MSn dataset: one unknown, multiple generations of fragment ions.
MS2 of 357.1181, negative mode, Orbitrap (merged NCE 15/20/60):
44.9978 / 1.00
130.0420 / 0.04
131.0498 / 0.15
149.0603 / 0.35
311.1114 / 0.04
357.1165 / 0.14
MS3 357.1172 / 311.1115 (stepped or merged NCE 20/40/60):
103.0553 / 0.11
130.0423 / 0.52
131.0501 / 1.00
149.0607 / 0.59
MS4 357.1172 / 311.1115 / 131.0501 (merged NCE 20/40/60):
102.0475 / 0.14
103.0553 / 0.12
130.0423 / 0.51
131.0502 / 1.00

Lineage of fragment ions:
C16H21O9-, minus CH2O2 gives C15H19O7-, minus C6H12O6 gives C9H7O-
1. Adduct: [M+HCOO]-
2. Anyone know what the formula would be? C15H20O7
3. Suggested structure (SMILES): OCC=Cc1ccc(OC2OC(CO)C(O)C(O)C2O)cc1
4. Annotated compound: p-Coumaryl alcohol 4-O-glucoside
